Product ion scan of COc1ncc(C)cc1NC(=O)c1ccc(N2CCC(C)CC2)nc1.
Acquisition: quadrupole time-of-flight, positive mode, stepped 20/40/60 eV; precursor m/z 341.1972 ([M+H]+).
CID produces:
strong (>30%): 341.198 [C19H25N4O2+] 203.119 [C12H15N2O+]
medium (5-30%): 271.119 [C14H15N4O2+] 176.131 [C11H16N2+] 175.123 [C11H15N2+] 133.040 [C7H5N2O+]
weak (<5%): 339.182 297.135 [C16H17N4O2+] 239.093 [C13H11N4O+] 165.066 [C8H9N2O2+] 161.108 [C10H13N2+] 121.040 [C6H5N2O+] 107.061 [C6H7N2+] 106.053 [C6H6N2+] 98.097 [C6H12N+] 78.034 [C5H4N+]
Ion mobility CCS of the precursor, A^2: 195.0
